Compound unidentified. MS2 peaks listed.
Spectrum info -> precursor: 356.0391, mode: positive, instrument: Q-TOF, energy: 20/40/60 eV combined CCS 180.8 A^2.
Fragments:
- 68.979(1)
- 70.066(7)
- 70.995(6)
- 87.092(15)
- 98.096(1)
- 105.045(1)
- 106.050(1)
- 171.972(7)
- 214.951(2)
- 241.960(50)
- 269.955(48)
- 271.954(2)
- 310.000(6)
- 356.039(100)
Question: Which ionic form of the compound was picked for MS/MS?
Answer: [M+H]+
Question: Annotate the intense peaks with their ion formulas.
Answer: 310.000 C13H10Cl2N3S+, 269.955 C11H6Cl2NOS+, 241.960 C10H6Cl2NS+, 87.092 C4H11N2+, 70.066 C4H8N+
Question: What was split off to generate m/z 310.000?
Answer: C2H6O
Question: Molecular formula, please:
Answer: C15H15Cl2N3OS
Question: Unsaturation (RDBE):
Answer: 9
Question: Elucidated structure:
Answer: NC1CCN(C(=O)Cc2csc(-c3ccc(Cl)cc3Cl)n2)C1
